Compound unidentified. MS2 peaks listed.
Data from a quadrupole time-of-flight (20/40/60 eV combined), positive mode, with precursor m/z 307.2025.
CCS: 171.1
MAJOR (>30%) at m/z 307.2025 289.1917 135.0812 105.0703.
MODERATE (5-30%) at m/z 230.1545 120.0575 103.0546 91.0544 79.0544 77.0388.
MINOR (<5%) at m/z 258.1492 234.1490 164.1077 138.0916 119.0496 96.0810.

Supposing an [M+H]+ ion, M works out to 307.2025 - 1.0073 = 306.1952 Da.
Formula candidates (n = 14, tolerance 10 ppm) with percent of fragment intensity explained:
C17H26N2O3 +2.9 ppm, 99%
C15H23FN6 -5.2 ppm, 40%
C11H27N6O2P +6.2 ppm, 32%
C10H23FN8O2 +7.9 ppm, 31%
The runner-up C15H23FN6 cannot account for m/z 135.0812, which C17H26N2O3 explains as C9H11O+.
Top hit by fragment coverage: C17H26N2O3 [+2.9 ppm, RDBE 6]
Proposed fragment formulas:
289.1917 C17H25N2O2+, loss of water (H2O)
230.1545 C15H20NO+, loss of C2H7NO2
135.0812 C9H11O+, loss of C8H16N2O2
105.0703 C8H9+, loss of C9H18N2O3
103.0546 C8H7+, loss of C9H20N2O3
79.0544 C6H7+, loss of C11H20N2O3
77.0388 C6H5+, loss of C11H22N2O3; phenyl
Fragment-to-structure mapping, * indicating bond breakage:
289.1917 *C1(CC(=O)NC)CCCN(CCc2ccc(OC)cc2)C1
230.1545 *CC1(*)CCCN(CCc2ccc(OC)cc2)C1
135.0812 *CCc1ccc(OC)cc1
105.0703 *CCc1ccc(*)cc1
Compound: CNC(=O)CC1(O)CCCN(CCc2ccc(OC)cc2)C1; Formula: C17H26N2O3
